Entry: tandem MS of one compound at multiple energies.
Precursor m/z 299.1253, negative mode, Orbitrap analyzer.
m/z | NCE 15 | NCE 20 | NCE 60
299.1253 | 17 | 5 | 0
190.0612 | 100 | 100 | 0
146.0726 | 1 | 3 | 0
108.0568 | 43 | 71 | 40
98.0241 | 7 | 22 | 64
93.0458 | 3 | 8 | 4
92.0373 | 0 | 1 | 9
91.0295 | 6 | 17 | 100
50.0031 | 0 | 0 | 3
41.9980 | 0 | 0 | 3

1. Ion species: [M-H]-
2. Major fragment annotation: 108.0568 C5H6N3-; 98.0241 C4H4NO2-; 91.0295 C5H3N2-
3. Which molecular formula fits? C14H16N6O2
4. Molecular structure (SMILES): O=C(CCC(=O)NN=Cc1ccc[nH]1)NN=Cc1ccc[nH]1
